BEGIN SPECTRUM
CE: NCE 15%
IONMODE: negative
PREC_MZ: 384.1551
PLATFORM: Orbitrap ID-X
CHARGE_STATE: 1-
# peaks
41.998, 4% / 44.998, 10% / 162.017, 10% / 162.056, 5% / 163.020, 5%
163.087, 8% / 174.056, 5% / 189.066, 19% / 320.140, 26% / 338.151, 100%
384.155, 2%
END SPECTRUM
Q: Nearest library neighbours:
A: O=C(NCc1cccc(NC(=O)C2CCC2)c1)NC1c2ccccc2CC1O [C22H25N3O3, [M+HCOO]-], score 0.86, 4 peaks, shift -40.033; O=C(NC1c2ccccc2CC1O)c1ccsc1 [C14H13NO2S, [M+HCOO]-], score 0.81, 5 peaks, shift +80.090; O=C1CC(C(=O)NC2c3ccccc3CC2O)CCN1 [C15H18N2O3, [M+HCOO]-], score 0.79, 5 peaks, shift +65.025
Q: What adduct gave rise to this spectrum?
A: [M+HCOO]-
Q: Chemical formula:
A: C19H21N3O3
Q: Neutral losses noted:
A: CH2O2 (formic acid from the adduct) to 338.151
Q: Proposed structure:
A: c1ccc2c(c1)CC(O)C2NC(=O)NCCNC(=O)c1ccccc1
